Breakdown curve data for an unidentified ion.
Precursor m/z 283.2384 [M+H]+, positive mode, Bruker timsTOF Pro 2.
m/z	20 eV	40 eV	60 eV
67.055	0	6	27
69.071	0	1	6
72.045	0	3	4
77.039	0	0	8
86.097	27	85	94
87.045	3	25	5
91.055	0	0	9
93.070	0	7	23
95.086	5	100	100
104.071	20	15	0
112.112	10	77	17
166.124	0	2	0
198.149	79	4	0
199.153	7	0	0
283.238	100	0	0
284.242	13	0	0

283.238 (C16H31N2O2+) rules the low-energy spectrum, and 95.086 (C7H11+) rules the high-energy one.
Formula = C16H30N2O2
Smiles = COCCC(=O)NCC1(N2CCCCC2)CCCCC1
